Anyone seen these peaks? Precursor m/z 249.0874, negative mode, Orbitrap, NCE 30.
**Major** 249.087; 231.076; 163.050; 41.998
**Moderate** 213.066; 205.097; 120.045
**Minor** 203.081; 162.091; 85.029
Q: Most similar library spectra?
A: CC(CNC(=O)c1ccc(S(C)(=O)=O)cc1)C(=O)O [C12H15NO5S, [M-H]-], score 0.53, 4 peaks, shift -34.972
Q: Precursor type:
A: [M-H]-
Q: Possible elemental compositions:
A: C7H15ClN6O2 (+0.7 ppm), C7H14F4N2O3 (+2.5 ppm), C13H15FN2S (+2.7 ppm), C12H14N2O4 (-2.7 ppm), C12H20ClFS (-4.6 ppm); 7 CHNOPSFCl formulas within 5 ppm
Q: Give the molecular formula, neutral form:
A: C12H14N2O4
Q: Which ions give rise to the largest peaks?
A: 231.076 C12H11N2O3-; 213.066 C12H9N2O2-; 205.097 C11H13N2O2-; 203.081 C11H11N2O2-; 163.050 C8H7N2O2-; 120.045 C7H6NO-; 85.029 C4H5O2-; 41.998 CNO-
Q: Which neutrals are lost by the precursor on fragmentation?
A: H2O (water) to 231.076, H4O2 (two waters) to 213.066, CO2 (carbon dioxide) to 205.097, CH2O2 (formic acid (or H2O + CO)) to 203.081
Q: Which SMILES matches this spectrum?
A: NC(=O)c1cccc(C(=O)NCCCC(=O)O)c1
